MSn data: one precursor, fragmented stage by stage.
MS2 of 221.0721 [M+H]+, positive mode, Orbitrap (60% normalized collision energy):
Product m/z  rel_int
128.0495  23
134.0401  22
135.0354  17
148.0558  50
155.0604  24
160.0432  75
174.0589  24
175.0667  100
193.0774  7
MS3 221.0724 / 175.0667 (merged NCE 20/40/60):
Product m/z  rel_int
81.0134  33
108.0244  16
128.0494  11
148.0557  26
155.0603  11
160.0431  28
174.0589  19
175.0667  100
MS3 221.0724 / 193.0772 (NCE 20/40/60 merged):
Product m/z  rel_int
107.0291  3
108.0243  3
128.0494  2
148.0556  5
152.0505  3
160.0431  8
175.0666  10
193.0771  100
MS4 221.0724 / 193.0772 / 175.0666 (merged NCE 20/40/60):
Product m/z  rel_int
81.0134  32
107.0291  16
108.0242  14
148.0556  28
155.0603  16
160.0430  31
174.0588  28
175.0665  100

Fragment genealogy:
C11H10FN2O2+, minus CH2O2 gives C10H8FN2+
C11H10FN2O2+, minus CO gives C10H10FN2O+, minus H2O gives C10H8FN2+
Formula: C11H9FN2O2
Smiles: Cc1nc2cc(F)cc(C(=O)O)c2nc1C
